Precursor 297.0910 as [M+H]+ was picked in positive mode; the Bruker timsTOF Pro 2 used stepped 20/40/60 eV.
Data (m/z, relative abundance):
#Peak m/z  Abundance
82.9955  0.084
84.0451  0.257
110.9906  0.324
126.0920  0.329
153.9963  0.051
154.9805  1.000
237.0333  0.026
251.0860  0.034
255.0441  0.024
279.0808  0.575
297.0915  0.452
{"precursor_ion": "C13H17N2O4S+", "fragments": "279.0808 C13H15N2O3S+; 251.0860 C12H15N2O2S+; 154.9805 C6H3O3S+; 153.9963 C6H4NO2S+; 126.0920 C7H12NO+; 110.9906 C5H3OS+; 84.0451 C4H6NO+; 82.9955 C4H3S+", "formula": "C13H16N2O4S", "rdbe": "7", "groups": "carboxylic acid; amide; lactam; thiophene", "smiles": "CC(C)N1CCC(NC(=O)c2ccc(C(=O)O)s2)C1=O", "name": "5-{[2-oxo-1-(propan-2-yl)pyrrolidin-3-yl]carbamoyl}thiophene-2-carboxylic acid"}
